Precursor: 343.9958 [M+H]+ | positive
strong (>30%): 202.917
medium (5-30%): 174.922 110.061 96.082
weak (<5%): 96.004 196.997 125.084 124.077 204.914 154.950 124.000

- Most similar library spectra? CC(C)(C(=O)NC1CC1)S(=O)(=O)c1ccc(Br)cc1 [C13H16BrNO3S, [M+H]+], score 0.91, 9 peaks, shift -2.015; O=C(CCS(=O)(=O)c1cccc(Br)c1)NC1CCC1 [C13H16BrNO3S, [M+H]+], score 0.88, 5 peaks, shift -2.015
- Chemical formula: C13H14BrNO3S
- Assign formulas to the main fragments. 202.917 C6H4BrOS+, 174.922 C5H4BrS+, 110.061 C6H8NO+
- Compound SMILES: O=S(=O)(c1ccc(Br)cc1)C(C)(C)C(=O)NCC#C
- Which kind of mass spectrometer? Bruker timsTOF Pro 2
- Energy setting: 40 eV
- Collision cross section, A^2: 166.4
